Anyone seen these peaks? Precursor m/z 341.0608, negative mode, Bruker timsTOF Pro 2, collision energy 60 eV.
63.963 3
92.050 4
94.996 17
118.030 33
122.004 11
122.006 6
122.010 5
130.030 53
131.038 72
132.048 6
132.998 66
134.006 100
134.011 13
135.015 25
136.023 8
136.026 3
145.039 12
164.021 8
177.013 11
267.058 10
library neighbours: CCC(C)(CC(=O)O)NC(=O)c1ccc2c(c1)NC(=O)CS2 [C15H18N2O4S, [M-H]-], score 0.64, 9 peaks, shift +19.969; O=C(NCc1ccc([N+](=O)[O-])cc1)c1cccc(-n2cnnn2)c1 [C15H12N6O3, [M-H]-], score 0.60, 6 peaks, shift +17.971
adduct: [M-H]-
candidate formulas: C17H14N2O4S (+1.9 ppm), C12H12ClF5N4 (+3.0 ppm), C15H16FO6P (+3.6 ppm), C13H18F3O3PS (+4.2 ppm), C17H17ClF2OS (+7.0 ppm); 108 CHNOPSFCl formulas within 10 ppm
formula: C17H14N2O4S
groups: carboxylic acid, amide, lactam, thioether, benzene ring
smiles: O=C1CSc2ccc(C(=O)NCc3cccc(C(=O)O)c3)cc2N1
